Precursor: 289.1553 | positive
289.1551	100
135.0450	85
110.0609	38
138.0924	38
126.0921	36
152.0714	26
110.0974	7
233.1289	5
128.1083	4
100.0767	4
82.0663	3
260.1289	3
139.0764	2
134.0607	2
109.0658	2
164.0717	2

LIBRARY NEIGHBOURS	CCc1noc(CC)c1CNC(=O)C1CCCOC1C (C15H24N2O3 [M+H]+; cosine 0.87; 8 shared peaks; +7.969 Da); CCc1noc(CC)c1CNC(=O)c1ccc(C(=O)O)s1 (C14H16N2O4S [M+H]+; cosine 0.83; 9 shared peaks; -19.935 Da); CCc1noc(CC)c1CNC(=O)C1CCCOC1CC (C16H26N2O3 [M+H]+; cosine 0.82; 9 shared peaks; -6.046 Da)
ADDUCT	[M+H]+
FORMULA	C16H20N2O3
FRAGMENTS	138.0924 C8H12NO+, 135.0450 C8H7O2+, 110.0609 C6H8NO+
GROUPS	amide, phenol, benzene ring
SMILES	CCc1noc(CC)c1CNC(=O)c1ccc(O)cc1C
INSTRUMENT	Bruker timsTOF Pro 2
COLLISION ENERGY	20 eV
CCS	172.2
